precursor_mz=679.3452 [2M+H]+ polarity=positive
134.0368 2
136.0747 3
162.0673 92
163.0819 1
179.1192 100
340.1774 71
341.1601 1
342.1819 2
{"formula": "C18H21N5O2", "fragments": "340.1774 C18H22N5O2+, 179.1192 C10H15N2O+, 162.0673 C8H8N3O+", "smiles": "N1(c2ccc(O)cc2)CCN(C(=O)Nc2cnc(C3CC3)nc2)CC1", "instrument": "Bruker timsTOF Pro 2", "collision_energy": "stepped 20/40/60 eV", "ccs": "279.1"}
